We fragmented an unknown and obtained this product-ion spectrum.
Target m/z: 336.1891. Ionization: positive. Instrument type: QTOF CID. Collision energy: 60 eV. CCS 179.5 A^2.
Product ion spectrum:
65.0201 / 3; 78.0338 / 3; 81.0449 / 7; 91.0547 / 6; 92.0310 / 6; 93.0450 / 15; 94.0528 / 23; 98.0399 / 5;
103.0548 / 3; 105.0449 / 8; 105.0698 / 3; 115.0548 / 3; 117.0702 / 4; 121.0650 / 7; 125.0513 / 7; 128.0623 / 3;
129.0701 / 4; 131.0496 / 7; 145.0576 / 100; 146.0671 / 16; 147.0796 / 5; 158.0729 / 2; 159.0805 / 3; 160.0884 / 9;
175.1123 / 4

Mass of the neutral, [M+H]+ basis: 336.1891 - 1.0073 = 335.1818 Da
Mass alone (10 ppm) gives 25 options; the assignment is C18H23F2N3O, error +2.7 ppm, RDBE 8.
Taking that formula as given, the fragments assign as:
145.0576 C6H7F2N2+, loss of C12H17NO
125.0513 C6H6FN2+, loss of C12H18FNO
105.0449 C6H5N2+, loss of C12H19F2NO
94.0528 C5H6N2+, loss of C13H18F2NO
93.0450 C5H5N2+, loss of C13H19F2NO
Formula C18H23F2N3O - structure COc1ccc2c(c1)CCCC2CNCc1cnn(CC(F)F)c1.
A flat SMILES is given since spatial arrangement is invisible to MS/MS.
